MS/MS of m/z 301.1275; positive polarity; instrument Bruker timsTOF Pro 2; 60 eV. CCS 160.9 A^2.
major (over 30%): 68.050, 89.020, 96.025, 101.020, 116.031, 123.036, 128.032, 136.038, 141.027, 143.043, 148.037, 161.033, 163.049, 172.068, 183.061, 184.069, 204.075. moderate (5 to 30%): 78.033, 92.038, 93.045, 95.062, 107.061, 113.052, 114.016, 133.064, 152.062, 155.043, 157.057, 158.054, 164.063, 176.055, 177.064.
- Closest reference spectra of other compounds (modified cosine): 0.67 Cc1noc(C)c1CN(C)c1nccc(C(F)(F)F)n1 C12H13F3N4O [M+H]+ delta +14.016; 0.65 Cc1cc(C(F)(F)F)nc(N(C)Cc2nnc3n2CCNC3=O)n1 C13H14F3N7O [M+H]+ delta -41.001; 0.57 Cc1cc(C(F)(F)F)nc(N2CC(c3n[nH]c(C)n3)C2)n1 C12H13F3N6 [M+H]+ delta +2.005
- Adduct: [M+H]+
- Which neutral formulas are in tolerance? C8H21N4O6P (+1.2 ppm), C13H15F3N4O (+1.4 ppm), C11H21FO8 (-6.1 ppm), C9H22Cl2N6O (-10.0 ppm); 38 CHNOPSFCl formulas within 10 ppm
- Which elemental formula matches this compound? C13H15F3N4O
- Please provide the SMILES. Cc1cc(C(F)(F)F)nc(N(C)Cc2c(C)noc2C)n1
